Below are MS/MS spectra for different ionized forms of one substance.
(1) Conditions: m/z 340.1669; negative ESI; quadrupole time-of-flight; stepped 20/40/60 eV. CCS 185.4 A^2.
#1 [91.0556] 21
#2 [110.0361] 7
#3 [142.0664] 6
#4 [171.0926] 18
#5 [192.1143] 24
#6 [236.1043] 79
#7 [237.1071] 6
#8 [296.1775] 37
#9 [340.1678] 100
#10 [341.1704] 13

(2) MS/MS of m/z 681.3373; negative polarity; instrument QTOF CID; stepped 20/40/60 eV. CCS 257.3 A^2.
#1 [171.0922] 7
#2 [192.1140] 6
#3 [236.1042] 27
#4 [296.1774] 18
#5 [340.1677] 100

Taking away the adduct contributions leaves 341.1742 from 340.1669 as [M-H]-, 341.1723 from 681.3373 as [2M-H]-.
Question: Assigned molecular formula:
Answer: C19H23N3O3
Question: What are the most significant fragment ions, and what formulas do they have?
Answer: from the [2M-H]- precursor, 340.1677 C19H22N3O3-, 296.1774 C18H22N3O-, 236.1042 C11H14N3O3-, 192.1140 C10H14N3O-, 171.0922 C11H11N2-
Question: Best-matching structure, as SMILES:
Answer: CC1CCC(C(=O)O)CN1C(=O)c1ccn(CCc2ccccc2)n1
Question: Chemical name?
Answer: 6-methyl-1-[1-(2-phenylethyl)-1H-pyrazole-3-carbonyl]piperidine-3-carboxylic acid
